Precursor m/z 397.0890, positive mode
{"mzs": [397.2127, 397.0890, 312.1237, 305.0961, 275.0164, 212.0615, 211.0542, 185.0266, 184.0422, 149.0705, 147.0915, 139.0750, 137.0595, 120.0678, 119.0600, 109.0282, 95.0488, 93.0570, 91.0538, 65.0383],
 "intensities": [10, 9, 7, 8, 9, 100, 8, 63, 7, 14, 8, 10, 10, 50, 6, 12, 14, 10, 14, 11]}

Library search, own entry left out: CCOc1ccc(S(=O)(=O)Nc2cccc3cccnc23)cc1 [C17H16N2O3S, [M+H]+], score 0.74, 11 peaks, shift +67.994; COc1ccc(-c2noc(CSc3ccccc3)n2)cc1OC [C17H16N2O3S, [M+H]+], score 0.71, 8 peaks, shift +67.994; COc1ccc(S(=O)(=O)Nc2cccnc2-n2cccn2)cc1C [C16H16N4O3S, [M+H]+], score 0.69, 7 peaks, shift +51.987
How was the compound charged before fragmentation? [M+H]+
What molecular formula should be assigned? C17H20N2O5S2
Major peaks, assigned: 212.0615 C9H12N2O2S+; 185.0266 C8H9O3S+; 120.0678 C7H8N2+; 95.0488 C6H7O+; 91.0538 C7H7+
Structure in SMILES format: CCOc1ccc(S(=O)(=O)Nc2cccc(N3CCCS3(=O)=O)c2)cc1
Instrument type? Orbitrap ID-X
Energy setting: NCE 20/30/60 merged
